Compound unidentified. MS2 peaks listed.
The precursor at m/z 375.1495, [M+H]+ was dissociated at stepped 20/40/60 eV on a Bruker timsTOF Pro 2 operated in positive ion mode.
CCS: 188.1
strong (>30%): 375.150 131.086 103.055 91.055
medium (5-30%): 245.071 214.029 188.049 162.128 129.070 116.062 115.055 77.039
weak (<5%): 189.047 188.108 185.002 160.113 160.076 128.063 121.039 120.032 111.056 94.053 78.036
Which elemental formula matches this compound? C18H22N4O3S. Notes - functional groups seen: sulfonamide; urea; benzene ring; pyridine. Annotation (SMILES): CNS(=O)(=O)c1ccc(NC(=O)N(C)CC2(c3ccccc3)CC2)nc1.
